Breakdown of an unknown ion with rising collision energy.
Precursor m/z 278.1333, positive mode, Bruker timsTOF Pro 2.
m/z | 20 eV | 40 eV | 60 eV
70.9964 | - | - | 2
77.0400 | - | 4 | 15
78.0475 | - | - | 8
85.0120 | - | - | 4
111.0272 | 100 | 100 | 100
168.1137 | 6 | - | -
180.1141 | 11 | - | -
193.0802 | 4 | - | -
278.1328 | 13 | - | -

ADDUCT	[M+H]+
FRAGMENTS	180.1141 C9H14N3O+; 111.0272 C6H7S+
FORMULA	C14H19N3OS
SMILES	c1(C)ccsc1CNC1CCOC1c1nccn1C
